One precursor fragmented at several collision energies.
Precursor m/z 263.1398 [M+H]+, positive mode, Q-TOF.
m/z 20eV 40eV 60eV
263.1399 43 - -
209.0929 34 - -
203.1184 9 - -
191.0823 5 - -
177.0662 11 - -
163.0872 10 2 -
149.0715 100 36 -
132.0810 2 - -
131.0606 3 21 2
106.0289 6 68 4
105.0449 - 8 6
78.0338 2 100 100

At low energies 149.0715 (C8H9N2O+) dominates the spectrum; 78.0338 (C5H4N+) does so at high energies.
{"fragments": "209.0929 C10H13N2O3+; 177.0662 C9H9N2O2+; 163.0872 C9H11N2O+; 149.0715 C8H9N2O+; 131.0606 C8H7N2+; 106.0289 C6H4NO+; 78.0338 C5H4N+", "formula": "C14H18N2O3", "smiles": "COC(=O)C(C)N(C(=O)c1ccccn1)C1CCC1"}
